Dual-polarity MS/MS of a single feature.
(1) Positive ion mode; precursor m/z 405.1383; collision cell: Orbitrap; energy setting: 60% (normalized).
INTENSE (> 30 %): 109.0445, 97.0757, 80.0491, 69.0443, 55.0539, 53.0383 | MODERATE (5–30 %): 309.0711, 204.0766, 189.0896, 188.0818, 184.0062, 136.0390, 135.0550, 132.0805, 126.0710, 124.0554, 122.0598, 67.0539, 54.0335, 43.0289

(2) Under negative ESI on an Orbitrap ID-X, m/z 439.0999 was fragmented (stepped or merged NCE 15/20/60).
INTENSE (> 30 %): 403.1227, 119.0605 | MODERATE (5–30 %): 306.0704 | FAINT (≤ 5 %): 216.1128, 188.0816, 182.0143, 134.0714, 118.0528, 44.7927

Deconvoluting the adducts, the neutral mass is 404.1310 from 405.1383 as [M+H]+, 404.1305 from 439.0999 as [M+Cl]-.
{"formula": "C19H21FN4O3S", "fragments": "from the [M+Cl]- precursor, 403.1227 C19H20FN4O3S-; 216.1128 C12H14N3O-; 188.0816 C10H10N3O-", "name": "5-(5-CYCLOBUTYL-1,3,4-OXADIAZOL-2-YL)-N-[(2-FLUOROPHENYL)METHYL]-2,4-DIMETHYL-1H-PYRROLE-3-SULFONAMIDE", "smiles": "Cc1[nH]c(-c2nnc(C3CCC3)o2)c(C)c1S(=O)(=O)NCc1ccccc1F"}
